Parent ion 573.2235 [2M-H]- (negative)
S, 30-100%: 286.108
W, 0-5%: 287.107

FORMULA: C16H17NO4
FRAGMENTS: 286.108 C16H16NO4-
INSTRUMENT: Bruker timsTOF Pro 2
COLLISION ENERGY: 20 eV
CCS: 233.8
